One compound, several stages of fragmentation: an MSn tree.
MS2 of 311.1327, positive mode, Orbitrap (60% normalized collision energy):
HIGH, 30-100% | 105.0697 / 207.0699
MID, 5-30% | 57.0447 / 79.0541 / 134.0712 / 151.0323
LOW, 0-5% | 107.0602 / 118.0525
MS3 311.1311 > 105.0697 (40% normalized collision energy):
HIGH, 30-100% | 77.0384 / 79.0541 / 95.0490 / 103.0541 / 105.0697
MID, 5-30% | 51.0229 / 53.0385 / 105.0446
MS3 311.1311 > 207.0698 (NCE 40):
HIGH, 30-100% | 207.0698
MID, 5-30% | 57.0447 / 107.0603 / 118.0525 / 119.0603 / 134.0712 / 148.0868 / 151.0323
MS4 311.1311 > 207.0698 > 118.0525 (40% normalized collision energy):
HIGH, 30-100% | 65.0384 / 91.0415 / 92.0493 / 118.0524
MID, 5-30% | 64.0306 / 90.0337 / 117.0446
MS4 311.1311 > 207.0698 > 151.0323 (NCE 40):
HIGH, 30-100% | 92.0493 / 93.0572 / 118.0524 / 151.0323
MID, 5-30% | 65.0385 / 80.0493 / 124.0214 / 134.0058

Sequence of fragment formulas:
C17H19N4S+ -(C9H10N4S)-> C8H9+
C17H19N4S+ -(C8H8)-> C9H11N4S+ -(C2H4N2)-> C7H7N2S+
1. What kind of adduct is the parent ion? [M+H]+
2. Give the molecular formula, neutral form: C17H18N4S
3. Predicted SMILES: Cc1ccc(CSc2nnc(-c3ccc(N)cc3)n2C)cc1
4. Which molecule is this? 4-{4-methyl-5-[(4-methylbenzyl)sulfanyl]-4H-1,2,4-triazol-3-yl}aniline
